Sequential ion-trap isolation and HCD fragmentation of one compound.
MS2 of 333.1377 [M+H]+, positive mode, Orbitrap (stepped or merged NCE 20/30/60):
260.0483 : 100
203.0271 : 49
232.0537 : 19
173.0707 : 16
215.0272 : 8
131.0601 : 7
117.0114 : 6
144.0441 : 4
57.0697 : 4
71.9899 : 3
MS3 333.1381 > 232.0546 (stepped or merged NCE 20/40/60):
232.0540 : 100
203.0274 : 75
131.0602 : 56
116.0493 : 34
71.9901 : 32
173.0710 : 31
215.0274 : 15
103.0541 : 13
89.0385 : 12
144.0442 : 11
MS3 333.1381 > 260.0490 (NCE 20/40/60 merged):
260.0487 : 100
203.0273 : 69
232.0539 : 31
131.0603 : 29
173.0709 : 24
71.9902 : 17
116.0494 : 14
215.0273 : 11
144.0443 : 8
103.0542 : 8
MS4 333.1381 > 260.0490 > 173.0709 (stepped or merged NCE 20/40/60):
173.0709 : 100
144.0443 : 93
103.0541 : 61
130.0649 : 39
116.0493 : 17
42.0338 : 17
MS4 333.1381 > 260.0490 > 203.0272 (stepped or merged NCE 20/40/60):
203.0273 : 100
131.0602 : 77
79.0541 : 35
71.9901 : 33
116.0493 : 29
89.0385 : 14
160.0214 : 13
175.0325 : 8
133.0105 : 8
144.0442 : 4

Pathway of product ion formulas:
C16H21N4O2S+ -(C5H11NO)-> C11H10N3OS+
C16H21N4O2S+ -(C4H11N)-> C12H10N3O2S+ -(C2HNOS)-> C10H9N2O+
C16H21N4O2S+ -(C4H11N)-> C12H10N3O2S+ -(C2H3NO)-> C10H7N2OS+
Q: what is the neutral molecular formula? C16H20N4O2S. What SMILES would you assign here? c1(SCC(=O)NC(C)(C)C)nc(=O)c(-c2ccccc2)c(N)[nH]1.
